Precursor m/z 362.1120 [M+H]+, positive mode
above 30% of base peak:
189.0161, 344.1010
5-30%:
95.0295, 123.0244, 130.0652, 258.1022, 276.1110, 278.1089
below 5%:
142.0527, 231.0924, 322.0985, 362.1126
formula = C18H14F3N3O2
fragments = 344.1010 C18H13F3N3O+, 278.1089 C17H13FN3+, 276.1110 C17H14N3O+, 189.0161 C8H4F3O2+, 123.0244 C7H4FO+
groups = amide; benzene ring; pyrazole; trifluoromethyl
smiles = Cc1cn(-c2ccccc2)nc1NC(=O)c1ccccc1OC(F)(F)F
instrument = Bruker timsTOF Pro 2
collision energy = 40 eV
ccs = 177.2
